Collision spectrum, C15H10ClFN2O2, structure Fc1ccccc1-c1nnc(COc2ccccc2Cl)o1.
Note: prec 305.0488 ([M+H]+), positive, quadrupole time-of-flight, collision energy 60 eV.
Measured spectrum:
mz:74.015 int:20 "C6H2+" / mz:75.023 int:60 "C6H3+" / mz:95.029 int:281 "C6H4F+" / mz:111.000 int:32 "C6H4Cl+" / mz:123.025 int:999 /
mz:135.048 int:27
CCS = 162.7
